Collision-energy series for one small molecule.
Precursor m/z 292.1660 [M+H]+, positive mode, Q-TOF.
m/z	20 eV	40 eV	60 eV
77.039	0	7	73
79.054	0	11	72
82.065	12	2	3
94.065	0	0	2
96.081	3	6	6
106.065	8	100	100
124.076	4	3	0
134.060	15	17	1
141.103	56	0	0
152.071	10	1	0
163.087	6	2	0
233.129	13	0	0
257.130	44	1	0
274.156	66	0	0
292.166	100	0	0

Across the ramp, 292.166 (C15H22N3O3+) is the base peak at the low end and 106.065 (C7H8N+) at the high end.
- What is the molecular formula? C15H21N3O3
- Report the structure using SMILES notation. Cc1ccc(C(=O)N2CCCC(O)(CC(N)=O)C2)nc1C
- Library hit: 2-[1-(5,6-dimethylpyridine-2-carbonyl)-3-hydroxypiperidin-3-yl]acetamide
